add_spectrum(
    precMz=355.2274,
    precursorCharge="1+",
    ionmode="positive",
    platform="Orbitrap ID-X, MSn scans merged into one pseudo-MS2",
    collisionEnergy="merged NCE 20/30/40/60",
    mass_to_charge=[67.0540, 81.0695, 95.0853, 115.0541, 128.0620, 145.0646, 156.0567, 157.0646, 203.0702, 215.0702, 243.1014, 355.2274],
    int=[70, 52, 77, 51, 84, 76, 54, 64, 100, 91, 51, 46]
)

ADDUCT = [M+H-2H2O]+
FORMULA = C23H34O5
GROUPS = carboxylic acid, alcohol, benzene ring
SMILES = CCCCCC(O)CCC1C(O)CC2Cc3c(cccc3OCC(=O)O)CC21
NAME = Treprostinil
